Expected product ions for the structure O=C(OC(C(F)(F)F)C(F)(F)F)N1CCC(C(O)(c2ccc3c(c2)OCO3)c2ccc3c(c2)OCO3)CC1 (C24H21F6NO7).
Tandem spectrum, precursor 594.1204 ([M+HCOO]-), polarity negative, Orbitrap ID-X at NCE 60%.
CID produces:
- TALL: 44.9977, 68.9953
- MEDIUM: 166.9925
